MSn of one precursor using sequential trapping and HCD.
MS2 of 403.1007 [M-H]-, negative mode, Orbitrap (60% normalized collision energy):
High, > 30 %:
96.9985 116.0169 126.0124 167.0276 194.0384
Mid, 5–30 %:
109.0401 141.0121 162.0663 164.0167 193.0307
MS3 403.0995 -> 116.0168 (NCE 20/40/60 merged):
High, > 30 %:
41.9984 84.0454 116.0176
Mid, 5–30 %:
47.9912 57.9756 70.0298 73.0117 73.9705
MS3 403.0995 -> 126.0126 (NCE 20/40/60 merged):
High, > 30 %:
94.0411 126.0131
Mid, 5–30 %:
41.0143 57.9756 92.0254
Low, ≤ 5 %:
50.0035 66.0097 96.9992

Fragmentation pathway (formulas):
C19H20ClN4O2S- -(C15H14ClN3O)-> C4H6NOS-
C19H20ClN4O2S- -(C15H16ClNO2)-> C4H4N3S-
Formula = C19H21ClN4O2S
Smiles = O=C(CCCSc1ccc(NC(=O)C2CC2)nn1)NCc1ccccc1Cl
